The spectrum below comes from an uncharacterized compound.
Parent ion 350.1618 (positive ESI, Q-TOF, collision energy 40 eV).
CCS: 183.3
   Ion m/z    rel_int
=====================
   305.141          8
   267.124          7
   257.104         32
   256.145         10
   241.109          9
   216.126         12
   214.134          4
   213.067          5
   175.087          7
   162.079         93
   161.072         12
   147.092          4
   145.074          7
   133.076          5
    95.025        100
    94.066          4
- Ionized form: [M+H]+
- Neutral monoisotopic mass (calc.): 349.1539
- Base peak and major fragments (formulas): 305.141 C18H17N4O+, 267.124 C15H15N4O+, 257.104 C13H13N4O2+, 256.145 C15H18N3O+, 241.109 C13H13N4O+, 175.087 C10H11N2O+, 161.072 C9H9N2O+, 95.025 C4H3N2O+
- What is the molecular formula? C19H19N5O2
- Canonical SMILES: N#CCC1(CN2C(=O)CCc3cc(NC(=O)c4cn[nH]c4)ccc32)CC1
- Name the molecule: N-(1-{[1-(cyanomethyl)cyclopropyl]methyl}-2-oxo-1,2,3,4-tetrahydroquinolin-6-yl)-1H-pyrazole-4-carboxamide
